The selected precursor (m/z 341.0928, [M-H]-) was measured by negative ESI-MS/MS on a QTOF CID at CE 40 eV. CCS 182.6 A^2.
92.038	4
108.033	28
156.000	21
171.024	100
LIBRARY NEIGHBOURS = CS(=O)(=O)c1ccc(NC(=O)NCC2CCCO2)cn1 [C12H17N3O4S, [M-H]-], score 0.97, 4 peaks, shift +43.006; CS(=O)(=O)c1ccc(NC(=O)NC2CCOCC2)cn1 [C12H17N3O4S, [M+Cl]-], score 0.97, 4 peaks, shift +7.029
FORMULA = C13H18N4O5S
FRAGMENTS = 171.024 C6H7N2O2S-; 156.000 C5H4N2O2S-; 108.033 C5H4N2O-
GROUPS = amide; sulfone; urea; pyridine; morpholine
NAME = 3-(6-methanesulfonylpyridin-3-yl)-1-[2-(morpholin-4-yl)-2-oxoethyl]urea
SMILES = CS(=O)(=O)c1ccc(NC(=O)NCC(=O)N2CCOCC2)cn1
